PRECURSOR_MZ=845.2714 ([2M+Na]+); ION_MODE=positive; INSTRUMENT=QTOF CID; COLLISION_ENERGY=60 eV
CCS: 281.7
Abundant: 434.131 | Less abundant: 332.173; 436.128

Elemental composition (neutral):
C19H20F3N3O4
Calculated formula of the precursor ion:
C38H40F6N6NaO8+
